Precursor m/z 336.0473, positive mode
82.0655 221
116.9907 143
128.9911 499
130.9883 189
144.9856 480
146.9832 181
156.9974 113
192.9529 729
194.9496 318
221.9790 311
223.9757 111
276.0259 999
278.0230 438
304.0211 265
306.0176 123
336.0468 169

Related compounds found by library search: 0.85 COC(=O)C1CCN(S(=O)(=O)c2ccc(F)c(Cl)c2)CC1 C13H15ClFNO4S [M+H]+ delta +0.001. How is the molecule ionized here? [M+H]+. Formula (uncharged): C13H15ClFNO4S. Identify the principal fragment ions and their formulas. 304.0211 C12H12ClFNO3S+, 276.0259 C11H12ClFNO2S+, 221.9790 C7H6ClFNO2S+, 192.9529 C6H3ClFO2S+, 128.9911 C6H3ClF+, 82.0655 C5H8N+. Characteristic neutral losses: CH4O (methanol) to 304.0211. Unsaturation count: 6. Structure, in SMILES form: COC(=O)C1CCN(S(=O)(=O)c2ccc(Cl)cc2F)CC1. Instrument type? Bruker timsTOF Pro 2. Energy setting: 20/40/60 eV combined. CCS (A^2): 166.1.
